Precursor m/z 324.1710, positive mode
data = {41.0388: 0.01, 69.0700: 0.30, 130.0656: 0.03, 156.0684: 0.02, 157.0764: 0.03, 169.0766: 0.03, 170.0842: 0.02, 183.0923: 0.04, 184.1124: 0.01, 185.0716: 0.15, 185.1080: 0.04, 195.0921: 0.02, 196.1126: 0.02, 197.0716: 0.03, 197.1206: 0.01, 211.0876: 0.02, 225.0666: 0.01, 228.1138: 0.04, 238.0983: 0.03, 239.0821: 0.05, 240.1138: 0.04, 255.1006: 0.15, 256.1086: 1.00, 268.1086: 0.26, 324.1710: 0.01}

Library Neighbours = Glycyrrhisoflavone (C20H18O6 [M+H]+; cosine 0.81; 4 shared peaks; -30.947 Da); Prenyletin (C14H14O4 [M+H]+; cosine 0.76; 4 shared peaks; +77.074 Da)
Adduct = [M+H]+
Formula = C19H21N3O2
Diagnostic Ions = 130.0656 = indolylmethyl (quinolinium)
Class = Carboxylic acids and derivatives / Amino acids, peptides, and analogues
Smiles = C=CC(C)(C)c1[nH]c2ccccc2c1C=C1NC(=O)C(C)NC1=O
Name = neoechinulin A
Main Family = Trichocomaceae
Instrument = Orbitrap ID-X
Collision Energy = NCE 30%
